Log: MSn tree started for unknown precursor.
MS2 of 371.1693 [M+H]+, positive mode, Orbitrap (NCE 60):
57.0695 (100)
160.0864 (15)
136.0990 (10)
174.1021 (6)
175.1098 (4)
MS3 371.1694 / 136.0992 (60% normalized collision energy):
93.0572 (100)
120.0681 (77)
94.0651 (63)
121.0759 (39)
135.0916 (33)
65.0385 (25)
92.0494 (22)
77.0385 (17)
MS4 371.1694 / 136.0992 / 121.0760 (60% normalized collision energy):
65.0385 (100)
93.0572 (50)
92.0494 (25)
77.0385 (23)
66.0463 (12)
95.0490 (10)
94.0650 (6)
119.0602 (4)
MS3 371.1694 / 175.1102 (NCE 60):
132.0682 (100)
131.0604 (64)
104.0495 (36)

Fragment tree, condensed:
C17H22F3N4O2+, minus C9H10F3N2O2 gives C8H12N2+, minus CH3 gives C7H9N2+
C17H22F3N4O2+, minus C7H9F3NO2 gives C10H13N3+
Composition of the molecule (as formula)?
C17H21F3N4O2
Elucidated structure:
CN(C)c1ccc(NC(=O)C(C)(C)C)c(Cc2nnc(C(F)(F)F)o2)c1
